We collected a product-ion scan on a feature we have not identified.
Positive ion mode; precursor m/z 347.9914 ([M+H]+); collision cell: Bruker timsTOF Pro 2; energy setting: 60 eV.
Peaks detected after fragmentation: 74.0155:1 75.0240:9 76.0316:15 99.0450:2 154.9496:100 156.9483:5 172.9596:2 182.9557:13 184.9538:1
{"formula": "C12H14BrNO4S", "smiles": "CN(C1CC(C(=O)O)C1)S(=O)(=O)c1ccc(Br)cc1"}
